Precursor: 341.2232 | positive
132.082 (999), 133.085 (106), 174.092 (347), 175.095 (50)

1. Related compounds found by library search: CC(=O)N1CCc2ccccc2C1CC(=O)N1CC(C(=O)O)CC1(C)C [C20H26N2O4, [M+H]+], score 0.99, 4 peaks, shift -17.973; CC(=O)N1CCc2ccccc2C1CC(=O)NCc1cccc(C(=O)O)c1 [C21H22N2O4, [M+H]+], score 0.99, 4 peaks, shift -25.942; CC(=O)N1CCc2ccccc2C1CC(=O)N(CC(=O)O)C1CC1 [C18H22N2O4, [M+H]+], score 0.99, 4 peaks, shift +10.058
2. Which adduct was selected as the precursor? [M+H]+
3. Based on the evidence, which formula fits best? C21H28N2O2
4. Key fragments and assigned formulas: 174.092 C11H12NO+, 132.082 C9H10N+
5. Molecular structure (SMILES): CC(=O)N1CCc2ccccc2C1CC(=O)N(C1CCCC1)C1CC1
6. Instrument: Bruker timsTOF Pro 2
7. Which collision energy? 40 eV
8. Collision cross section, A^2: 184.1
